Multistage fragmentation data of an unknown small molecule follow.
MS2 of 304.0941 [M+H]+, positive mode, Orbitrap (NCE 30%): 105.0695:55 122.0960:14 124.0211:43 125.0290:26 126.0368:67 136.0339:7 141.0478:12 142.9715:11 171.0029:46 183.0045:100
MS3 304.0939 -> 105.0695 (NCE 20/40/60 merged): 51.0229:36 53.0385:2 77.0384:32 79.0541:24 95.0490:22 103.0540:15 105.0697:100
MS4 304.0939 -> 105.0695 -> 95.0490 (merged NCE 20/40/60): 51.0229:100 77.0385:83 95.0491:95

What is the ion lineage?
C15H18N3S2+ -(C7H9N3S2)-> C8H9+
1. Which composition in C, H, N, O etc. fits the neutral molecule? C15H17N3S2
2. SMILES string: CC(=NNC(=S)NCCc1ccccc1)c1cccs1
